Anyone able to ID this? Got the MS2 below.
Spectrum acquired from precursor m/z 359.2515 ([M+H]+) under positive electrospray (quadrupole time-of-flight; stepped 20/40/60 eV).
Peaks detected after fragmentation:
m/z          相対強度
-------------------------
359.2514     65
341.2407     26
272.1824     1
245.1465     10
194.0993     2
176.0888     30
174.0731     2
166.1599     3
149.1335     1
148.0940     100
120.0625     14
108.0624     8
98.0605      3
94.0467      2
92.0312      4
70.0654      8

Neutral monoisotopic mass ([M+H]+): 359.2515 - 1.0073 = 358.2442 Da
Only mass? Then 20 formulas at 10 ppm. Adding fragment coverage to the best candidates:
C12H32F2N8S +1.0 ppm, 63%
C19H32F2N2O2 +2.9 ppm, 95%
C12H29F3N8O +7.2 ppm, 81%
C14H30F4N6 -7.2 ppm, 63%
C17H31F5N2 +9.7 ppm, 63%
The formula C19H32F2N2O2 best accounts for the observed fragments, at +2.9 ppm and RDBE 4.
Breaking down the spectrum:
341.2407 C19H31F2N2O+, loss of water (H2O)
245.1465 C12H19F2N2O+, loss of C7H14O
176.0888 C8H12F2NO+, loss of C11H21NO
148.0940 C7H12F2N+, loss of C12H21NO2
120.0625 C5H8F2N+, loss of C14H25NO2
108.0624 C4H8F2N+, loss of C15H25NO2
70.0654 C4H8N+, loss of C15H25F2NO2; pyrrolinium (proline/pyrrolidine immonium)
Possible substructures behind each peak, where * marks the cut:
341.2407 *C1(C)CCCCC1C1CCCN1C(=O)C1CCCN(CC(F)F)C1
245.1465 *C1CCCN1C(=O)C1CCCN(CC(F)F)C1
176.0888 *C(=O)C1CCCN(CC(F)F)C1
148.0940 *C1CCCN(CC(F)F)C1
Compound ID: 2-{1-[1-(2,2-difluoroethyl)piperidine-3-carbonyl]pyrrolidin-2-yl}-1-methylcyclohexan-1-ol; molecular formula C19H32F2N2O2; SMILES OC1(C)CCCCC1C1CCCN1C(=O)C1CCCN(CC(F)F)C1
